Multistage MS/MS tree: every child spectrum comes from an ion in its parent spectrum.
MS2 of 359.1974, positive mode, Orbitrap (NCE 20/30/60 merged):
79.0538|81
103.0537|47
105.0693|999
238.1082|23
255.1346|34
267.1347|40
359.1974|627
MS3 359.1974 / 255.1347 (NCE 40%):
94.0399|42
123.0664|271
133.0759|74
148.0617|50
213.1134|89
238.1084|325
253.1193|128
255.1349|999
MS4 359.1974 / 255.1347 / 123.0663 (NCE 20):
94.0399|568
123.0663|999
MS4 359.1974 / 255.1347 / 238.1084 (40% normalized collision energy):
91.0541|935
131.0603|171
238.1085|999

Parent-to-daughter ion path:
C21H23N6+, minus C8H8 gives C13H15N6+, minus H3N gives C13H12N5+
1. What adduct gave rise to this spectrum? [M+H]+
2. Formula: C21H22N6
3. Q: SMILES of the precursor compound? c1cc(Nc2nc(NCc3ccc(C)cc3)nc3c2cnn3C)ccc1C
